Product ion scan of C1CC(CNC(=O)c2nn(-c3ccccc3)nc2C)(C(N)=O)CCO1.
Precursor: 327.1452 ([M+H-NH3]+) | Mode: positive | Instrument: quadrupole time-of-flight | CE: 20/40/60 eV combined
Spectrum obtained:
  77.039 12
  90.034 4
  97.065 25
  103.054 6
  117.045 21
  130.066 2
  186.067 100
  203.094 5
  215.093 6
  269.140 11
  281.141 2
  299.151 19
  327.147 7
Ion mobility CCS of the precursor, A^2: 180.8
